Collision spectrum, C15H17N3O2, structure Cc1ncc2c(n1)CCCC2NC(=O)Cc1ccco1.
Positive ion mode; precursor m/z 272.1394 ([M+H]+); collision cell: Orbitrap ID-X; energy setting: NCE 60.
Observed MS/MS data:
mz:147.091; h:1000; label:C9H11N2+ | mz:79.054; h:789 | mz:145.076; h:768; label:C9H9N2+ | mz:106.065; h:534; label:C7H8N+ | mz:95.049; h:97; label:C6H7O+ | mz:118.064; h:74; label:C8H8N+ | mz:81.033; h:69; label:C5H5O+
